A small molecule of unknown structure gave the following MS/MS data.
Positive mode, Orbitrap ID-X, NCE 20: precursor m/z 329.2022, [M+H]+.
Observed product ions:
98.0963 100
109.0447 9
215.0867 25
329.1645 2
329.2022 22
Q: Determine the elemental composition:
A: C20H25FN2O
Q: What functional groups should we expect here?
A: secondary amine, benzene ring, piperidine, aryl fluoride
Q: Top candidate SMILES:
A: Fc1ccccc1COc1ccccc1CNCC1CCNCC1
